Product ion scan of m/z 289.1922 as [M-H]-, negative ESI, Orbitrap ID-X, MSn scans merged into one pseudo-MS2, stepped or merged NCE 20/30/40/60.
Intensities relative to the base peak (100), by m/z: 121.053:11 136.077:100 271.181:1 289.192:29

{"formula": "C17H26N2O2", "smiles": "CCc1ccc(O)c(NC(=O)CC(C)C2CCCNC2)c1", "name": "N-(5-ethyl-2-hydroxyphenyl)-3-(piperidin-3-yl)butanamide"}
